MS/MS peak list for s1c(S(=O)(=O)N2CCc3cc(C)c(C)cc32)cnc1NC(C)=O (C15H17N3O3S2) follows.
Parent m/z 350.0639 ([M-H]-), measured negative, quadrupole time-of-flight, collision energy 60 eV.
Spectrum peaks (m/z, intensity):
83.025	6
95.978	4
144.082	100	C10H10N-
146.098	27	C10H12N-
CCS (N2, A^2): 178.7
